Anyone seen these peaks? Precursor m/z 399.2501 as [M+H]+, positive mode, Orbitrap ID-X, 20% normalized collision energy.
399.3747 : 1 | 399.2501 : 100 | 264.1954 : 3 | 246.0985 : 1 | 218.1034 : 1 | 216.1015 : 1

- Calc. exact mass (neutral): 398.2430
- Possible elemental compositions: C21H30N6O2 (-0.5 ppm), C18H39O7P (-1.3 ppm), C16H33F3N6S (-2.8 ppm), C20H34N2O6 (+2.9 ppm); 28 CHNOPSFCl formulas within 5 ppm
- Which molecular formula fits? C21H30N6O2
- Product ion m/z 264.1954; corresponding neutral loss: C5H5N5
- Structure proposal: Nc1ncnc2c1ncn2CC1CCC(C(=O)N2CCCC3(CCCCC3)C2)O1
